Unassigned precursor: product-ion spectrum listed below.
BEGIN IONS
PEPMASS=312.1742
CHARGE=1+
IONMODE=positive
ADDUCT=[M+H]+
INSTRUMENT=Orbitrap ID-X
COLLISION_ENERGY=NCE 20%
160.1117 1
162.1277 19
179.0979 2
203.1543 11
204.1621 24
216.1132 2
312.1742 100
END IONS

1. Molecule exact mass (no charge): 311.1667
2. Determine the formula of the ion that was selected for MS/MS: C15H26N3O2S+
3. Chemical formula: C15H25N3O2S
4. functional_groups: aniline nitrogen; sulfonamide; benzene ring; piperazine
5. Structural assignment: Cc1cc(C)c(N2CCN(S(=O)(=O)N(C)C)CC2)c(C)c1
6. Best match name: 4-mesityl-N,N-dimethyl-1-piperazinesulfonamide
